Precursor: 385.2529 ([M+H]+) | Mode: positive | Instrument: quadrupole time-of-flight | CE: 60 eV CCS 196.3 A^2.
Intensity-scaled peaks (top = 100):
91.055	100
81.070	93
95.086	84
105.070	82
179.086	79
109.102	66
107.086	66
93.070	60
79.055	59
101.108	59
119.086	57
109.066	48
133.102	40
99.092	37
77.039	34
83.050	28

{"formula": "C20H36N2O3S", "smiles": "CCC(C)(C)C1CCC2(CC1)CC2C(=O)N1CCCN(S(C)(=O)=O)CC1"}
